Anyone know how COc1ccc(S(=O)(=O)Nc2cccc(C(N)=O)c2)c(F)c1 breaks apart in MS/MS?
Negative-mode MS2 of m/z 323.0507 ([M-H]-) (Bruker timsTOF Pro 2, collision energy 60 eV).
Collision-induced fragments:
30-100%: 110.0171 [C6H3FO-], 135.0253, 138.0355, 161.0407, 173.0411, 200.0504
5-30%: 90.0108 [C6H2O-], 125.0287, 126.0124, 152.0508, 168.0459, 180.0459, 181.0534, 196.0403, 199.0434, 216.0459
